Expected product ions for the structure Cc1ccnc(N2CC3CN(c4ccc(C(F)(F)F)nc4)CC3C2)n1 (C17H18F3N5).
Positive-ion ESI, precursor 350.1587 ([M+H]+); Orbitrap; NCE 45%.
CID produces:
350.1584, 25% | 330.1524, 67% | 310.1463, 6% | 290.1404, 17% | 189.0635, 21% | 186.1026, 7% | 181.0762, 7% | 174.1026, 10% | 172.0869, 10% | 171.0729, 12% | 160.0869, 100% | 136.0869, 42% | 122.0712, 14% | 106.0287, 4% | 95.0603, 21%
